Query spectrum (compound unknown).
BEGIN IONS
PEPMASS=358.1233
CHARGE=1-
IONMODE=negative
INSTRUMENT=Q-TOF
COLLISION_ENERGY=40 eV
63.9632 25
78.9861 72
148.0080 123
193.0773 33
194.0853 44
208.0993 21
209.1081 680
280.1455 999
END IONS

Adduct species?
[M-H]-
Formula:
C18H21N3O3S
What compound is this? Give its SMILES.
C1CN(c2ccc(NC(=O)CN(C)S(C)(=O)=O)cc2)c2ccccc21
So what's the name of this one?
N-[4-(2,3-dihydro-1H-indol-1-yl)phenyl]-2-(N-methylmethanesulfonamido)acetamide
